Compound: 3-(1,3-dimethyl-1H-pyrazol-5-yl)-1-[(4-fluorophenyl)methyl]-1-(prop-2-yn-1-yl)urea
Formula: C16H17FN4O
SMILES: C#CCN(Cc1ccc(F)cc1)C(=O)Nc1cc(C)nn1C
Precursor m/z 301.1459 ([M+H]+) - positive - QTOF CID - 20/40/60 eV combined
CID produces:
301.146 999 C16H18FN4O+
109.046 488 C7H6F+
96.069 357 C5H8N2+
81.045 331 C4H5N2+
192.101 81 C9H12N4O+
137.095 81
136.088 67
122.072 47
83.030 46
Collision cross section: 174.6
